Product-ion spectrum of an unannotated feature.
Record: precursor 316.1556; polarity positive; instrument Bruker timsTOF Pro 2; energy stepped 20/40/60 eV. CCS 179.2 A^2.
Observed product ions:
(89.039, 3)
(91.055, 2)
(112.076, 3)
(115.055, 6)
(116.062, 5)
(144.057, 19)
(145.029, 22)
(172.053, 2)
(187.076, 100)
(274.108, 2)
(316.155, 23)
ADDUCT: [M+H]+
FORMULA: C18H21NO4
NAME: 1-[5-(propan-2-yl)-1-benzofuran-3-carbonyl]piperidine-4-carboxylic acid
SMILES: CC(C)c1ccc2occ(C(=O)N3CCC(C(=O)O)CC3)c2c1
